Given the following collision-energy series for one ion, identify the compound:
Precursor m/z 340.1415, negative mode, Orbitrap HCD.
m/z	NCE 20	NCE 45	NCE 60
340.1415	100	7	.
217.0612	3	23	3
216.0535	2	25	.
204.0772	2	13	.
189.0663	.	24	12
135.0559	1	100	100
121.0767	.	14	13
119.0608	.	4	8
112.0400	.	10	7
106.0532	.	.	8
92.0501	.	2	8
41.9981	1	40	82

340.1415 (C17H18N5O3-) dominates at low energy and 135.0559 (C7H7N2O-) at high energy.
Question: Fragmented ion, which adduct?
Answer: [M-H]-
Question: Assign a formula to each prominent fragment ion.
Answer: 217.0612 C11H9N2O3-; 204.0772 C10H10N3O2-; 189.0663 C10H9N2O2-; 135.0559 C7H7N2O-; 121.0767 C7H9N2-; 112.0400 C5H6NO2-; 41.9981 CNO-
Question: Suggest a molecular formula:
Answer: C17H19N5O3
Question: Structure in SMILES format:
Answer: CN1C(=O)CC(C(=O)Nc2cccc(C(N)=O)c2)C1c1ccnn1C
